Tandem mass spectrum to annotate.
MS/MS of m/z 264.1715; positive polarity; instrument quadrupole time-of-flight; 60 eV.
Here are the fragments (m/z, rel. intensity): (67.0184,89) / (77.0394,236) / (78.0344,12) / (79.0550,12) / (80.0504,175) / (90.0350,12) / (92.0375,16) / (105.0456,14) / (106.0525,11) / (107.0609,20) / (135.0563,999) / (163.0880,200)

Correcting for [M+H]+, the parent compound comes out at 264.1715 - 1.0073 = 263.1642 Da.
A 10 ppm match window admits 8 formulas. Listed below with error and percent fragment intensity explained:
C12H26NO3P -3.1 ppm, 70%
C14H21N3O2 +3.2 ppm, 100%
C13H26ClNO2 -3.7 ppm, 68%
Best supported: C14H21N3O2, mass error +3.2 ppm, RDBE 6.
With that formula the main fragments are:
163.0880 C9H11N2O+, loss of C5H11NO
135.0563 C7H7N2O+, loss of C7H15NO
67.0184 C4H3O+, loss of C10H19N3O
The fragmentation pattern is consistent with CCn1nc(C(=O)NC2CC2)c2c1C(C)OC(C)C2, formula C14H21N3O2.
